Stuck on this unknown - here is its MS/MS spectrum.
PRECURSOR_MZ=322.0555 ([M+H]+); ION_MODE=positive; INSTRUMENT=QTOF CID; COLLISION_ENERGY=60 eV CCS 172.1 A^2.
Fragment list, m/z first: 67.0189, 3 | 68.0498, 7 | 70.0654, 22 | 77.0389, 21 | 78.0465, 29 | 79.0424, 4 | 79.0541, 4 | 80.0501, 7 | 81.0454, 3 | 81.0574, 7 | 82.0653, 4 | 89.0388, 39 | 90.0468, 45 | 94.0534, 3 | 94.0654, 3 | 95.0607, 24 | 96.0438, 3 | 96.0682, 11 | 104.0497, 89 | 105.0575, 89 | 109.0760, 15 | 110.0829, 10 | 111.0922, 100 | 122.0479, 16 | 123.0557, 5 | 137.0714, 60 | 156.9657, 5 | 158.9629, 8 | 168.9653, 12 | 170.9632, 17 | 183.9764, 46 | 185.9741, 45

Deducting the [M+H]+ adduct from the precursor gives 322.0555 - 1.0073 = 321.0482 Da.
Elemental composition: C14H16BrN3O, +1.7 ppm, RDBE 8.
Going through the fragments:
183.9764 C7H7BrN+, loss of C7H10N2O
137.0714 C7H9N2O+, loss of C7H8BrN
111.0922 C6H11N2+, loss of C8H6BrNO
105.0575 C7H7N+, loss of C7H10BrN2O
104.0497 C7H6N+, loss of C7H11BrN2O
Which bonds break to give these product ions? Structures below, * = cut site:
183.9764 *Nc1ccc(Br)c(C)c1
137.0714 *C(=O)c1c(C)nn(C)c1C
111.0922 *c1c(C)nn(C)c1C
105.0575 *Nc1ccc(*)c(C)c1
Conclusion: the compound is Cc1cc(NC(=O)c2c(C)nn(C)c2C)ccc1Br, formula C14H16BrN3O.
